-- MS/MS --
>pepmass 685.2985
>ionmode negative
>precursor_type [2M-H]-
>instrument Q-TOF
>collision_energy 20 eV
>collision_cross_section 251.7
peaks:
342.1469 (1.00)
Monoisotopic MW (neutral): 343.1532. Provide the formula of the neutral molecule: C18H21N3O4.
